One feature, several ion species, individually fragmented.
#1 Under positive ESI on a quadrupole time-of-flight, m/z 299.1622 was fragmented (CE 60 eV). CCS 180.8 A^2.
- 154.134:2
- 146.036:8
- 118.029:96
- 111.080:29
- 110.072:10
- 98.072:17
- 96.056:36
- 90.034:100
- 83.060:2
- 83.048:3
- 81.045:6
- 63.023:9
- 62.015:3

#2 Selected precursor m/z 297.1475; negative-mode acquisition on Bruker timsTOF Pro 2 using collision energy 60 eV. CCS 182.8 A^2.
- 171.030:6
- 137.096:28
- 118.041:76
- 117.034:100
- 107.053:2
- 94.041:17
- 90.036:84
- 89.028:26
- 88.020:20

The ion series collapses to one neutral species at 298.1549 from 299.1622 as [M+H]+, 298.1548 from 297.1475 as [M-H]-.
formula	C15H18N6O
fragments	from the [M+H]+ precursor, 146.036 C7H4N3O+, 110.072 C5H8N3+, 98.072 C4H8N3+, 96.056 C4H6N3+, 81.045 C4H5N2+
name	N-[1-methyl-3-(2-methylpropyl)-1H-pyrazol-5-yl]-1H-1,2,3-benzotriazole-5-carboxamide
smiles	CC(C)Cc1cc(NC(=O)c2ccc3[nH]nnc3c2)n(C)n1
